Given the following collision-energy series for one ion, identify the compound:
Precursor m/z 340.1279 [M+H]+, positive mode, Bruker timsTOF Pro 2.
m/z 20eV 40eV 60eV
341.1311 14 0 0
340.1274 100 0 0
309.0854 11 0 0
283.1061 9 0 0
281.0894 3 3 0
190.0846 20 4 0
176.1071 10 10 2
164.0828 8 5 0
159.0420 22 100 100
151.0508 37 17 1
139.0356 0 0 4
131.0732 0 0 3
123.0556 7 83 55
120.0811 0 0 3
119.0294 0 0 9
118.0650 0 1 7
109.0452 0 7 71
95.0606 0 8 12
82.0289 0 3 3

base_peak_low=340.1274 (C16H17F3N3O2+); base_peak_high=159.0420 (C8H6F3+)
1. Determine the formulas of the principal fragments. 309.0854 C15H12F3N2O2+, 190.0846 C9H11F3N+, 159.0420 C8H6F3+, 151.0508 C7H7N2O2+, 123.0556 C6H7N2O+, 109.0452 C7H6F+, 95.0606 C5H7N2+
2. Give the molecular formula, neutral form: C16H16F3N3O2
3. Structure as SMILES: FC(F)(F)c1ccc(CN(C)C(=O)c2nc(C)c(C)[nH]c2=O)cc1
4. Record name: N,5,6-trimethyl-3-oxo-N-{[4-(trifluoromethyl)phenyl]methyl}-3,4-dihydropyrazine-2-carboxamide
